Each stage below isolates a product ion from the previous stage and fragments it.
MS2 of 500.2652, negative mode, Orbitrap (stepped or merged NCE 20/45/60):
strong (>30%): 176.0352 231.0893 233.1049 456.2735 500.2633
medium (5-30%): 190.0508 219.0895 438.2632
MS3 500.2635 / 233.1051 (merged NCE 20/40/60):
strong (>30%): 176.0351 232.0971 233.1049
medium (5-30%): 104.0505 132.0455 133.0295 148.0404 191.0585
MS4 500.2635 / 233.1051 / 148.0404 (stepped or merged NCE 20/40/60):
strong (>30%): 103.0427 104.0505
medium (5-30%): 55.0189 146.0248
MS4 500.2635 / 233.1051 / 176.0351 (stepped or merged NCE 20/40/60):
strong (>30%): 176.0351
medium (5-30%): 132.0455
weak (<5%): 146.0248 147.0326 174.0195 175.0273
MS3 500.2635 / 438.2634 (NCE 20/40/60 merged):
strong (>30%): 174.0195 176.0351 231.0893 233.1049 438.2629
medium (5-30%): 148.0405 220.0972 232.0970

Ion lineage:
C28H38NO7-, minus C15H23O4 gives C13H15NO3-, minus C5H9O gives C8H6NO2-
C28H38NO7-, minus C15H23O4 gives C13H15NO3-, minus C4H9 gives C9H6NO3-
C28H38NO7-, minus CH2O3 gives C27H36NO4-
ADDUCT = [M-H]-
FORMULA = C28H39NO7
CLASS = Carboxylic acids and derivatives / Amino acids, peptides, and analogues
NP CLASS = Terpenoids > Pseudoalkaloids > Isoindole alkaloids
SMILES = CC(C)C(C(=O)O)N1Cc2c(cc(O)c3c2OC2(C3)C(C)CCC3C(C)(C)C(O)C(O)CC32C)C1=O
REPORTED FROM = Stachybotrys chartarum
